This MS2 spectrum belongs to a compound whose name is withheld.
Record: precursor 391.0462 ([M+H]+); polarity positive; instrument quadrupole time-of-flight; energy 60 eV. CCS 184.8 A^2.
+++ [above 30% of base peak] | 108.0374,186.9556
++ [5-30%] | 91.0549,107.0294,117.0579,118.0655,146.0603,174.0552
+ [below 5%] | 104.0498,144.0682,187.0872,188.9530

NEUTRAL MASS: 390.0379
PRECURSOR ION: C18H17BrFN2O2+
FRAGMENTS: 186.9556 C7H5BrF+, 174.0552 C10H8NO2+, 108.0374 C7H5F+
FORMULA: C18H16BrFN2O2
RDBE: 11
GROUPS: amide; lactam; benzene ring; aryl fluoride; aryl bromide
SMILES: CN(Cc1cc(Br)ccc1F)C(=O)c1ccc2c(c1)CCC(=O)N2
NAME: N-[(5-bromo-2-fluorophenyl)methyl]-N-methyl-2-oxo-1,2,3,4-tetrahydroquinoline-6-carboxamide
